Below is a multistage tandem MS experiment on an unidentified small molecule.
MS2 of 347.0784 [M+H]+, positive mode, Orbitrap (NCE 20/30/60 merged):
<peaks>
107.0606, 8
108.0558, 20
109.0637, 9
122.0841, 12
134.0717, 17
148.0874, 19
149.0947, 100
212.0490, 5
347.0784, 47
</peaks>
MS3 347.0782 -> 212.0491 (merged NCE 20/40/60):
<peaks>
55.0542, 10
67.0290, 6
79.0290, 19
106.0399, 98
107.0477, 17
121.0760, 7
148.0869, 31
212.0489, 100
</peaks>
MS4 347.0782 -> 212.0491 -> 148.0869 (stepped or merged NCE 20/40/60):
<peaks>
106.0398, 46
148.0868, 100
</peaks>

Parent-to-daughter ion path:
C13H14F3N4O2S+ -(C5H4F3N)-> C8H10N3O2S+ -(O2S)-> C8H10N3+
Formula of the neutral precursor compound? C13H13F3N4O2S
What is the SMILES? O=S(=O)(Nc1cnc(CC2CC2)nc1)c1c[nH]c(C(F)(F)F)c1
